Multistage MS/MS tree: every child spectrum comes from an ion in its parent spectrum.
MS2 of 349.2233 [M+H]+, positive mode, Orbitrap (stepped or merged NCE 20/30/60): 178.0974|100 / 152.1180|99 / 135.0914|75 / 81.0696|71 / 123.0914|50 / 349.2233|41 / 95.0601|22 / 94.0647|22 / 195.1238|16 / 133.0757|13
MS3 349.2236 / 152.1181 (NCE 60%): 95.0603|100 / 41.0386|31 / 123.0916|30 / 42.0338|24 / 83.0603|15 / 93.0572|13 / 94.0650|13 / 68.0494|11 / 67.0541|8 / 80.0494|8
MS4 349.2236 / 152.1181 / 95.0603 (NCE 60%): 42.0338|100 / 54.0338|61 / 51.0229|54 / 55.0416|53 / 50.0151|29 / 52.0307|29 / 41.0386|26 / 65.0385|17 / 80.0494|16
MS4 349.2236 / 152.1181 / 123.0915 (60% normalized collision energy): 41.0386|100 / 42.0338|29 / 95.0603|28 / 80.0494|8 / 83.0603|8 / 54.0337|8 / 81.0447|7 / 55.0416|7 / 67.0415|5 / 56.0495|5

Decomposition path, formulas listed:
C18H29N4O3+, minus C10H15NO3 gives C8H14N3+, minus C3H7N gives C5H7N2+
C18H29N4O3+, minus C10H15NO3 gives C8H14N3+, minus CH3N gives C7H11N2+
FORMULA: C18H28N4O3
SMILES: CCOC(=O)C1CCC(NC(=O)N2CCC(c3cnn(C)c3)C2)CC1
